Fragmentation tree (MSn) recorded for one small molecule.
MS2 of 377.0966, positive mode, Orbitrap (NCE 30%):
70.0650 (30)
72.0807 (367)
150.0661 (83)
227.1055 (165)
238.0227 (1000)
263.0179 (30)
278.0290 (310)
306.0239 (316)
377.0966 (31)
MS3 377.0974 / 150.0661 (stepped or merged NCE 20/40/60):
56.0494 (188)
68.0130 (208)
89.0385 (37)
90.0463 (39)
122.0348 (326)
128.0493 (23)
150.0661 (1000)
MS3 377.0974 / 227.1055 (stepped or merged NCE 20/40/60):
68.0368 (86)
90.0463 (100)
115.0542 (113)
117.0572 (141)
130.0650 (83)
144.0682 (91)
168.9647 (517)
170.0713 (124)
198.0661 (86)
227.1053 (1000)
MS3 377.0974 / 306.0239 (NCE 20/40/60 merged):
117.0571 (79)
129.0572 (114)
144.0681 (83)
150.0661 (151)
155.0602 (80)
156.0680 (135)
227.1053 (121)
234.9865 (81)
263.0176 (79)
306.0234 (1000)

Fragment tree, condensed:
C17H22BrN4O+, minus C10H14BrN gives C7H8N3O+
C17H22BrN4O+, minus C4H9BrN gives C13H13N3O+
C17H22BrN4O+, minus C4H9N gives C13H13BrN3O+
Question: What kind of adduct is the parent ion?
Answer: [M+H]+
Question: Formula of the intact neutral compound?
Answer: C17H21BrN4O
Question: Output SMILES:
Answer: CCn1cc(NC(=O)C(c2ccc(Br)cc2)N2CCCC2)cn1
